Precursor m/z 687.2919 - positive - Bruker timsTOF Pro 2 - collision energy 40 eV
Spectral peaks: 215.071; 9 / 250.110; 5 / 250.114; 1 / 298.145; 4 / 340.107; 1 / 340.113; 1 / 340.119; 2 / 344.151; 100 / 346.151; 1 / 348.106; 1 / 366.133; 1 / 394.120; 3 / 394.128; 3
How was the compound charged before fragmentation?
[2M+H]+
Which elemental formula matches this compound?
C19H21NO5
Unsaturation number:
10
Translate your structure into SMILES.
Cc1oc(C(=O)N2CCC(C)(C(=O)O)C2)cc1COc1ccccc1
Which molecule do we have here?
3-methyl-1-[5-methyl-4-(phenoxymethyl)furan-2-carbonyl]pyrrolidine-3-carboxylic acid
